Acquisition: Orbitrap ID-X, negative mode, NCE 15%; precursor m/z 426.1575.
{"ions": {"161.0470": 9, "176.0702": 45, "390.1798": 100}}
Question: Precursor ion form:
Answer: [M+Cl]-
Question: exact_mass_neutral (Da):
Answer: 391.1896
Question: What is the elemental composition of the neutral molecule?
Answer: C23H25N3O3
Question: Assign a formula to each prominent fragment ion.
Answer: 390.1798 C23H24N3O3-, 176.0702 C10H10NO2-
Question: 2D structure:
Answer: CCC1=Nc2ccccc2N=C(NC(=O)C2CC2)C1c1ccc(OC)c(OC)c1
